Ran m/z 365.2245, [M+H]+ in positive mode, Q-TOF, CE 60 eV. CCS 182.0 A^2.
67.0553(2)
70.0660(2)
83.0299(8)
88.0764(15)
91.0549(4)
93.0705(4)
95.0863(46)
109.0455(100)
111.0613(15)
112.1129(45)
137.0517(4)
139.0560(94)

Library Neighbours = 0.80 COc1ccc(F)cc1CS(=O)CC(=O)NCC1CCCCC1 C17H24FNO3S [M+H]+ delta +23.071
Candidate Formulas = C19H34ClFO3 (-2.3 ppm), C20H29FN2O3 (+2.8 ppm), C20H32N2O2S (-3.4 ppm), C19H37ClO2S (-8.4 ppm); 34 CHNOPSFCl formulas within 10 ppm
Formula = C20H29FN2O3
Precursor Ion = C20H30FN2O3+
Fragments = 139.0560 C8H8FO+, 112.1129 C7H14N+, 111.0613 C7H8F+, 109.0455 C7H6F+, 95.0863 C7H11+, 88.0764 C4H10NO+, 83.0299 C5H4F+
Rdbe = 7
Smiles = COc1ccc(F)cc1CC(=O)NC(C)C1(N2CCOCC2)CCCC1
